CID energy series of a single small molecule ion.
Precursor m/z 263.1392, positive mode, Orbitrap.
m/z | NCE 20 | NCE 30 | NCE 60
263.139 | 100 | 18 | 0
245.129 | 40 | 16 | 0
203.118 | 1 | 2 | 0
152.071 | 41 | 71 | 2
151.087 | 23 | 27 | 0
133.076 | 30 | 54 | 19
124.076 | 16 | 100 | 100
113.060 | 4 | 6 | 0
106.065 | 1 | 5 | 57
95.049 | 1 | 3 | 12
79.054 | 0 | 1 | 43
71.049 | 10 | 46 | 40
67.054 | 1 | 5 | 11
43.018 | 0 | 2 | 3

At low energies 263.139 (C14H19N2O3+) dominates the spectrum; 124.076 (C7H10NO+) does so at high energies.
- What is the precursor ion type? [M+H]+
- Determine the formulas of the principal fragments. 245.129 C14H17N2O2+, 151.087 C8H11N2O+, 133.076 C8H9N2+, 124.076 C7H10NO+, 106.065 C7H8N+, 95.049 C6H7O+, 79.054 C6H7+, 71.049 C4H7O+
- Which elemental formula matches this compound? C14H18N2O3
- What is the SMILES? n1c(C)cc(C)cc1C(=O)NC1CC(CC(=O)O)C1
